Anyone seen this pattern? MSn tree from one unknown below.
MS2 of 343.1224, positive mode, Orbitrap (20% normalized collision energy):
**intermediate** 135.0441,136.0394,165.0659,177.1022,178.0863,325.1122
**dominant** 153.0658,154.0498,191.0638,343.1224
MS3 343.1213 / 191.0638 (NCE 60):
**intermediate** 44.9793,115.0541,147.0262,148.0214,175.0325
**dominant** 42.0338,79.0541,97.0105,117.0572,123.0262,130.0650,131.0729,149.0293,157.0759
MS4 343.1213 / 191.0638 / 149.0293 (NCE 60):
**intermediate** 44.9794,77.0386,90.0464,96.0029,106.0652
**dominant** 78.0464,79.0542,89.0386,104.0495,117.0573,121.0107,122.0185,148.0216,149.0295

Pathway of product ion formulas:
C17H19N4O2S+, minus C7H8N2O2 gives C10H11N2S+, minus C2H4N gives C8H7NS+
- Ionized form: [M+H]+
- State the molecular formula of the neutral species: C17H18N4O2S
- Canonical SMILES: Cn1cc(-c2ccc(CCNC(=O)c3cccn(C)c3=O)s2)cn1
- Putative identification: 1-methyl-N-{2-[5-(1-methyl-1H-pyrazol-4-yl)thiophen-2-yl]ethyl}-2-oxo-1,2-dihydropyridine-3-carboxamide
